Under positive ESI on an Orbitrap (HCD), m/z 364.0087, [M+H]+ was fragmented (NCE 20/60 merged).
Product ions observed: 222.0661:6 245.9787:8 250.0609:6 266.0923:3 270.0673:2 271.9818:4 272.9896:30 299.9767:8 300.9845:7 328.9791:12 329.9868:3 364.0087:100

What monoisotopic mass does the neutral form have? 363.0019. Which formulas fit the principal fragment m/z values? 328.9791 C14H8BrN3O2+; 299.9767 C13H7BrN3O+; 266.0923 C15H12N3O2+; 250.0609 C14H8N3O2+. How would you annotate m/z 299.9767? C13H7BrN3O+. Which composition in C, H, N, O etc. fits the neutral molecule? C15H11BrFN3O2. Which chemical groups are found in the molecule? phenol, methoxy, aniline nitrogen, benzene ring, pyrimidine, aryl fluoride, aryl bromide. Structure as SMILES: c1cc(Nc2ncnc3cc(O)c(OC)cc23)c(F)cc1Br.
